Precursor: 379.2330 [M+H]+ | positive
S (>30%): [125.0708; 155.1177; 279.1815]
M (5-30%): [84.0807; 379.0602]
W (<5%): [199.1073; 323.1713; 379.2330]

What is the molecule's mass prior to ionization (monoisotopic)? 378.2267
Formula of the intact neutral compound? C19H30N4O4
Determine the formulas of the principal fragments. 323.1713 C15H23N4O4+; 279.1815 C14H23N4O2+; 199.1073 C9H15N2O3+; 155.1177 C8H15N2O+; 125.0708 C6H9N2O+; 84.0807 C5H10N+
Which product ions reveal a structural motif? 84.0807 = tetrahydropyridinium (piperidine type)
Can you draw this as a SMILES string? Cc1cc(OC2CCN(C(=O)C(C)NC(=O)OC(C)(C)C)CC2)nc(C)n1
Instrument: Orbitrap ID-X
Energy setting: NCE 15
